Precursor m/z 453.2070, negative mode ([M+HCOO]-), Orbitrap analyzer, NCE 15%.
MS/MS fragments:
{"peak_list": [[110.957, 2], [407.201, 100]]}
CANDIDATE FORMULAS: C21H32N2O4S (+1.3 ppm), C22H28N6S (-2.0 ppm), C16H30ClF5N4 (+2.2 ppm); 43 CHNOPSFCl formulas within 5 ppm
FORMULA: C21H32N2O4S
FRAGMENTS: 407.201 C21H31N2O4S-
NEUTRAL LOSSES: CH2O2 (formic acid from the adduct) to 407.201
RDBE: 7
GROUPS: amide, sulfonamide, benzene ring, morpholine
NAME: 4-butyl-N-[4-(morpholin-4-ylsulfonyl)phenyl]cyclohexanecarboxamide
SMILES: CCCCC1CCC(C(=O)Nc2ccc(S(=O)(=O)N3CCOCC3)cc2)CC1
